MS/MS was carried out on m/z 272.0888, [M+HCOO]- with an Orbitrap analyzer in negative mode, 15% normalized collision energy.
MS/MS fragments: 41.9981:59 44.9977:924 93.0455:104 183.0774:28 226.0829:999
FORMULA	C9H13N3O4
FRAGMENTS	226.0829 C9H12N3O4-; 93.0455 C5H5N2-; 41.9981 CNO-
NEUTRAL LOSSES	CH2O2 (formic acid from the adduct) to 226.0829
CLASS	Nucleosides, nucleotides, and analogues > Pyrimidine nucleosides > Pyrimidine 2-deoxyribonucleosides
GROUPS	alcohol; pyrimidine
SMILES	Nc1ccn(C2CC(O)C(CO)O2)c(=O)n1
